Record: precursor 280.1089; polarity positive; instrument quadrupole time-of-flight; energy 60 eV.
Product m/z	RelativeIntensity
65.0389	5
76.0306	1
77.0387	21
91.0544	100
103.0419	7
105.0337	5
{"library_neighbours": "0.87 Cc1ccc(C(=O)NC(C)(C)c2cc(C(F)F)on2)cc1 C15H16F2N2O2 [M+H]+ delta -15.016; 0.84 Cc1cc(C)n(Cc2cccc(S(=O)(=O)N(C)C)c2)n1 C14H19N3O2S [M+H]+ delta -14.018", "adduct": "[M+H]+", "formula": "C16H13N3O2", "fragments": "91.0544 C7H7+, 77.0387 C6H5+", "diagnostic_ions": "91.0544 = benzyl/tropylium; 77.0387 = phenyl", "smiles": "N(C(=O)Cc1ccccc1)c1nonc1-c1ccccc1"}
